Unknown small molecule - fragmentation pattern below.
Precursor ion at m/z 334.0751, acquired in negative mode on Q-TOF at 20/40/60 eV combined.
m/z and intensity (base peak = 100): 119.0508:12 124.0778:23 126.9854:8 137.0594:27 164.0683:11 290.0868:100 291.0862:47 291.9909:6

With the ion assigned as [M-H]-, the free molecule has mass 334.0751 + 1.0073 = 335.0824.
79 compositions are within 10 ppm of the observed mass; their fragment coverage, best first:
C16H17NO5S -1.1 ppm, 77%
C13H15F2NO7 +2.1 ppm, 77%
C9H17N7O3S2 -3.1 ppm, 77%
Spectrum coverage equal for C16H17NO5S and C13H15F2NO7. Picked C16H17NO5S, -1.1 ppm, RDBE 9.
Major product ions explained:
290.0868 C15H16NO3S-, loss of carbon dioxide (CO2)
137.0594 C8H9O2-, loss of C8H7NO3S
126.9854 C5H3O2S-, loss of C11H13NO3
124.0778 C7H10NO-, loss of C9H6O4S
119.0508 C8H7O-, loss of C8H9NO4S
Substructure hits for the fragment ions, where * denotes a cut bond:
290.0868 *c1ccc(C(=O)N2CCOCC2c2ccc(CC)o2)s1
137.0594 *OCC(*)c1ccc(CC)o1
126.9854 *c1ccc(C(=O)O)s1
119.0508 *CC(*)c1ccc(CC)o1
The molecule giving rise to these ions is CCc1ccc(C2COCCN2C(=O)c2ccc(C(=O)O)s2)o1 (C16H17NO5S).
Configuration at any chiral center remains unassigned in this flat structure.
